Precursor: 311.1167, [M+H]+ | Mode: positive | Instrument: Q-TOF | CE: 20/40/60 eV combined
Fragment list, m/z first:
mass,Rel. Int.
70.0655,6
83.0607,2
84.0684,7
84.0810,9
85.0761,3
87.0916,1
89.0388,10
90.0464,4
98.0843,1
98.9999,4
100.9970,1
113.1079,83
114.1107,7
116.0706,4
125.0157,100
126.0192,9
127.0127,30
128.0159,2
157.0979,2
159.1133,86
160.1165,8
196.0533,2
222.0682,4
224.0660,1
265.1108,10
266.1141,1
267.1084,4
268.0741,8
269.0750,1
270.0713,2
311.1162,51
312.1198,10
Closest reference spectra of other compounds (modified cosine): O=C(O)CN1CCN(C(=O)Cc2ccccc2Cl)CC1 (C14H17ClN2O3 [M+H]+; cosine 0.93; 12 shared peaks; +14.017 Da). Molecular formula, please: C15H19ClN2O3. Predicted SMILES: CC(C(=O)O)N1CCN(C(=O)Cc2ccccc2Cl)CC1. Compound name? 2-{4-[2-(2-chlorophenyl)acetyl]piperazin-1-yl}propanoic acid.
